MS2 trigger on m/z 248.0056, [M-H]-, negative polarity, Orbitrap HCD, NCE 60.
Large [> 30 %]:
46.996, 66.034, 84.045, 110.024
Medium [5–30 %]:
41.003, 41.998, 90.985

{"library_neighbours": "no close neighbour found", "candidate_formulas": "C5H7ClF3N3O3 (+0.3 ppm), C8H11NO4S2 (-0.3 ppm), C6H11ClF2NO3P (-1.8 ppm), C5H9F2NO6S (+4.1 ppm), C8H6ClF2N3O2 (+4.9 ppm); 16 CHNOPSFCl formulas within 5 ppm", "formula": "C8H11NO4S2", "fragments": "110.024 C5H4NO2-; 84.045 C4H6NO-; 46.996 CH3S-", "class": "Carboxylic acids and derivatives / Amino acids, peptides, and analogues", "name": "Erdosteine", "smiles": "O=C(O)CSCC(=O)NC1CCSC1=O"}
